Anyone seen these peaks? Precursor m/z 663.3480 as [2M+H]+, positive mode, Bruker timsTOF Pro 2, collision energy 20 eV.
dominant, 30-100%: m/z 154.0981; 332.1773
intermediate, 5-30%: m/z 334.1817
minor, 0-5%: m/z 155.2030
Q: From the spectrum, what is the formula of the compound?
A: C18H22FN3O2
Q: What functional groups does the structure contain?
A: amide, benzene ring, pyrazole, aryl fluoride
Q: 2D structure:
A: CC(C)c1cc(C(=O)NC2(c3cccc(F)c3)CCOCC2)n[nH]1
